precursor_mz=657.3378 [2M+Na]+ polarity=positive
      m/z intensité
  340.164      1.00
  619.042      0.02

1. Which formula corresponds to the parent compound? C17H23N3O3
2. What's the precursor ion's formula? C34H46N6NaO6+
3. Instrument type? Bruker timsTOF Pro 2
4. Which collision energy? 20/40/60 eV combined
5. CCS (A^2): 225.3
